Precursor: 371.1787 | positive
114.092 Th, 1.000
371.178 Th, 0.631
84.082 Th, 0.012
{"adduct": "[M+H]+", "formula": "C18H24F2N2O4", "precursor_ion": "C18H25F2N2O4+", "smiles": "CCN1CCOCC1C(=O)N1CCOC(c2cccc(OC(F)F)c2)C1", "instrument": "Bruker timsTOF Pro 2", "collision_energy": "20 eV", "ccs": "178.2"}
